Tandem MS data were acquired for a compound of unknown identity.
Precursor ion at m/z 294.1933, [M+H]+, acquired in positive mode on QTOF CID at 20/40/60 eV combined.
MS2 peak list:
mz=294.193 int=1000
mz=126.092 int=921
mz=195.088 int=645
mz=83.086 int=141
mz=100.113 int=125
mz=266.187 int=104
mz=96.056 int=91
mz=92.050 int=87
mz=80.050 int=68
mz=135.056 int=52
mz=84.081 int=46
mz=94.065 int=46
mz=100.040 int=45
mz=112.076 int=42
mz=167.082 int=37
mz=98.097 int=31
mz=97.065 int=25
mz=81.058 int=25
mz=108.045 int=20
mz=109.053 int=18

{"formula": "C14H23N5O2", "groups": "methoxy, urea, piperidine, pyrrolidine", "smiles": "COC1CN(C(=O)N2CCC(C)CC2)CC1c1c[nH]nn1"}
